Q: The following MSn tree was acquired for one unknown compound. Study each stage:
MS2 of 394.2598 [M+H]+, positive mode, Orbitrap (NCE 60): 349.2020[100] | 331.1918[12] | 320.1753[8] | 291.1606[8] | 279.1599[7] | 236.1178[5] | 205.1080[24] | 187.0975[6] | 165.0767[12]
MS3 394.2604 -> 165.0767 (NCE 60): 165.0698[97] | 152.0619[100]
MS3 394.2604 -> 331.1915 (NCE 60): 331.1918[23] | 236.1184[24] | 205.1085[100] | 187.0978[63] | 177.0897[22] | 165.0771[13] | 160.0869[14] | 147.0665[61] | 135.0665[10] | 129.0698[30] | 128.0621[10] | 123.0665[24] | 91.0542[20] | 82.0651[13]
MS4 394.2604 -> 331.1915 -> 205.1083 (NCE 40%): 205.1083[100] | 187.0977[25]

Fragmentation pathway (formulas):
C23H32N5O+ -(C16H23N)-> C7H9N4O+
C23H32N5O+ -(C2H9NO)-> C21H23N4+
Q: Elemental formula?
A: C23H31N5O
Q: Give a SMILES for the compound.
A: CN(C)CC1CC(O)CN1c1cc(N2CCC(=Cc3ccccc3)CC2)ncn1
